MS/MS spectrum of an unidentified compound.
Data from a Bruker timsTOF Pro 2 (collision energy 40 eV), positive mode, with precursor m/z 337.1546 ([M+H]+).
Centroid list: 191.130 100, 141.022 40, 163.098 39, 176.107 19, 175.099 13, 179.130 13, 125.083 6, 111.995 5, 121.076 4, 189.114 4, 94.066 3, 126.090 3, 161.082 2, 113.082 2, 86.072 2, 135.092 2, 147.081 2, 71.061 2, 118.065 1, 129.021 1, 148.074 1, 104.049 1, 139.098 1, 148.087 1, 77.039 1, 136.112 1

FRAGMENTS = 191.130 C10H15N4+; 163.098 C8H11N4+; 141.022 C6H6ClN2+
FORMULA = C15H21ClN6O
RDBE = 8
GROUPS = alcohol; pyridine; aryl chloride
SMILES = c1cc(NCC2CC(c3nnc(N(C)C)[nH]3)CC2O)ncc1Cl
NAME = (1R,2R,4S)-2-{[(5-chloropyridin-2-yl)amino]methyl}-4-[5-(dimethylamino)-4H-1,2,4-triazol-3-yl]cyclopentan-1-ol
